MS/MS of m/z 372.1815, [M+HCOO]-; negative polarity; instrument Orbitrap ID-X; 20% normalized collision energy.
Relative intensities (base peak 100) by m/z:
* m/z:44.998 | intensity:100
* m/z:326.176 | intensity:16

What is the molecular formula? C20H25NO3. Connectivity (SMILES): COc1cccc(CC(=O)NCC(C)(O)CCc2ccccc2)c1.
